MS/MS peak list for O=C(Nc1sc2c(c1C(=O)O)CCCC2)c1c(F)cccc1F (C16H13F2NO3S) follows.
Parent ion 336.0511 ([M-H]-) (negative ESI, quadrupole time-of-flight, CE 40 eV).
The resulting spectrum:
mz,intensity,formula
113.021,100,C6H3F2-
93.014,65,C6H2F-
244.024,28,C13H7FNOS-
272.056,14,C15H11FNOS-
178.033,12,C9H8NOS-
150.002,11,C7H4NOS-
270.039,6,C15H9FNOS-
73.008,4,C6H-
252.048,3,C15H10NOS-
271.046,3,
238.068,3,
CCS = 175.1
